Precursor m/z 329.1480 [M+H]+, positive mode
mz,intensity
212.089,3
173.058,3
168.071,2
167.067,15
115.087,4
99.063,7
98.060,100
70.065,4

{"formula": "C16H19F3N2O2", "diagnostic_ions": "70.065 = pyrrolinium (proline/pyrrolidine immonium)", "smiles": "CC(CC(=O)NC1CC(=O)N(C)C1)c1ccc(C(F)(F)F)cc1", "instrument": "Bruker timsTOF Pro 2", "collision_energy": "40 eV", "ccs": "166.4"}
